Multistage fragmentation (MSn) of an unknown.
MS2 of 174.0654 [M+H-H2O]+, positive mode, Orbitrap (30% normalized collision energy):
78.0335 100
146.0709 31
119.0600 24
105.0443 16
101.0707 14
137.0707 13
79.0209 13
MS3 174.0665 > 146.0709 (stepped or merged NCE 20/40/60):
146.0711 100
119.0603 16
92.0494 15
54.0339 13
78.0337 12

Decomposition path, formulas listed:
C9H8N3O+ -(CO)-> C8H8N3+
Formula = C9H9N3O2
Smiles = Cc1cc(C)n2nc(C(=O)O)cc2n1
